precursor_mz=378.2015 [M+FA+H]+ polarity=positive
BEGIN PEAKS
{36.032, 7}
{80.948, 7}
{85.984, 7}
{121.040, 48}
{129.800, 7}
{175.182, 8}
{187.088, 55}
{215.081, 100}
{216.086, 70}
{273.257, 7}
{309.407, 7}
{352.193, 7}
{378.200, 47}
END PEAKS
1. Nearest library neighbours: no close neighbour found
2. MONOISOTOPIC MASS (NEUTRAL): 331.1896
3. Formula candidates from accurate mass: C13H26ClN7O (0.0 ppm), C18H25N3O3 (-2.6 ppm), C10H26FN5O6 (+6.1 ppm), C16H30NO4P (-7.6 ppm), C17H30ClNO3 (-8.1 ppm); 24 CHNOPSFCl formulas within 10 ppm
4. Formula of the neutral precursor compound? C18H25N3O3
5. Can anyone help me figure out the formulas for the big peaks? 215.081 C12H11N2O2+, 187.088 C11H11N2O+, 121.040 C6H5N2O+
6. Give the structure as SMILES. CCOC(=O)c1cccnc1NC1CCC(C(=O)N2CCCC2)C1
7. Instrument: Bruker timsTOF Pro 2
8. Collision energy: 40 eV
9. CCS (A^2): 197.1
